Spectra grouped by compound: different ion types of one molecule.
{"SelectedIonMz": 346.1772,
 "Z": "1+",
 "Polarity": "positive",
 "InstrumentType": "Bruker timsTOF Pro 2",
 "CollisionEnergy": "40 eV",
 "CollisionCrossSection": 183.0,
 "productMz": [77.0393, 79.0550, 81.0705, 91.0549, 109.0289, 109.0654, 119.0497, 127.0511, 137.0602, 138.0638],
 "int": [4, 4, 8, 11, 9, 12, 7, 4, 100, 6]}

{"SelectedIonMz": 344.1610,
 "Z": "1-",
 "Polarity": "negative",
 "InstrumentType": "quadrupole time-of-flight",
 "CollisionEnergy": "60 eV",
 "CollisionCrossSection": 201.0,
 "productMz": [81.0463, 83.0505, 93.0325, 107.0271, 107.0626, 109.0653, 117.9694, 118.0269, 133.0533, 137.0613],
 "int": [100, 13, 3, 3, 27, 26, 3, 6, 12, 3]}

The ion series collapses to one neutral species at 345.1699 from 346.1772 as [M+H]+, 345.1683 from 344.1610 as [M-H]-.
{"formula": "C18H23N3O4", "fragments": "from the [M+H]+ precursor, 137.0602 C8H9O2+, 119.0497 C8H7O+, 109.0654 C7H9O+, 91.0549 C7H7+, 81.0705 C6H9+", "smiles": "C(=O)(c1occc1C(C)C)N1CCC(n2ncc(C(=O)O)c2C)CC1"}
